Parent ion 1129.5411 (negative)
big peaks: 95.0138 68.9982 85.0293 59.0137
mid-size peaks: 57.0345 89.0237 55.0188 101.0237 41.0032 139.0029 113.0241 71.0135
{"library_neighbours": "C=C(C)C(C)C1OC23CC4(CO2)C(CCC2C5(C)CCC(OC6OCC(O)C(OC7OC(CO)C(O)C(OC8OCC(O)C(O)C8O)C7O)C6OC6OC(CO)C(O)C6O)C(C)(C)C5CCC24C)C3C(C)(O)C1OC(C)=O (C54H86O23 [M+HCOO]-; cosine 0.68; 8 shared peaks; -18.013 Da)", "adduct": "[M-H]-", "formula": "C55H86O24", "fragments": "101.0237 C4H5O3-; 95.0138 C5H3O2-; 89.0237 C3H5O3-; 85.0293 C4H5O2-; 68.9982 C3HO2-; 59.0137 C2H3O2-; 57.0345 C3H5O-; 55.0188 C3H3O-", "np_class": "Terpenoids; Triterpenoids; Oleanane triterpenoids", "smiles": "CC=C(C)C(=O)OC1C(OC(C)=O)C2(CO)C(O)CC3(C)C(=CCC4C5(C)CCC(OC6OC(C(=O)O)C(OC7OC(CO)C(O)C(O)C7O)C(O)C6OC6OC(CO)C(O)C(O)C6O)C(C)(CO)C5CCC43C)C2CC1(C)C", "name": "beta-Escin", "reported_from": "Aesculus hippocastanum, Aesculus chinensis, Aesculus turbinata, Aesculus indica", "instrument": "Orbitrap ID-X, MSn scans merged into one pseudo-MS2", "collision_energy": "stepped or merged NCE 20/30/40/60"}
